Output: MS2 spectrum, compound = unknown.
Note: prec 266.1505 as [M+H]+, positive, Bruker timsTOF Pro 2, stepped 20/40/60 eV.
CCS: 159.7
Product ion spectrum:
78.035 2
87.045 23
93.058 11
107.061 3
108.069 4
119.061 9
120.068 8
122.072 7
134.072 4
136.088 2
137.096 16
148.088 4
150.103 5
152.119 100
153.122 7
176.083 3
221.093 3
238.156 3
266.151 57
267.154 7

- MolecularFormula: C13H19N3O3
- Identify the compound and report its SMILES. N(C)(C(=O)C1COCCO1)c1cccnc1N(C)C
